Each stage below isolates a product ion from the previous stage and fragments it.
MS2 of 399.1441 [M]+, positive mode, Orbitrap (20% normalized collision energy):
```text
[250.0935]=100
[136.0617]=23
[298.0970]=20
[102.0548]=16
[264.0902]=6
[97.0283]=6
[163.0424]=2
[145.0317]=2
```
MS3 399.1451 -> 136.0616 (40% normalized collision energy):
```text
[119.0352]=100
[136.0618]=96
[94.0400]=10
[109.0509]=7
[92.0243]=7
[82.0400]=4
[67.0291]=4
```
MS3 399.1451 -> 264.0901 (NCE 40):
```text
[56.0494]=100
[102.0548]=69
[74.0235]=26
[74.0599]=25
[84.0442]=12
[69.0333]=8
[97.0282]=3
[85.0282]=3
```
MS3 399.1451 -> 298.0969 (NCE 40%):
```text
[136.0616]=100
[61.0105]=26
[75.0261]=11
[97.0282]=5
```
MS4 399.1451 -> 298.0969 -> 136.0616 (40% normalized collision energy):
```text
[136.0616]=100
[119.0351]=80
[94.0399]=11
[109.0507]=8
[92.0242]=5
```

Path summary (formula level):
C15H23N6O5S+ -(C10H17NO5S)-> C5H6N5+
C15H23N6O5S+ -(C5H5N5)-> C10H18NO5S+
C15H23N6O5S+ -(C4H7NO2)-> C11H16N5O3S+ -(C6H10O3S)-> C5H6N5+
{"formula": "C15H23N6O5S+", "class": "5-deoxy-5-thionucleosides", "np_class": "Carbohydrates / Nucleosides / Purine nucleos(t)ides", "smiles": "NC(CC[S+](C)CC1OC(n2cnc3c(N)ncnc32)C(O)C1O)C(=O)O", "name": "S-adenosyl-L-methionine"}
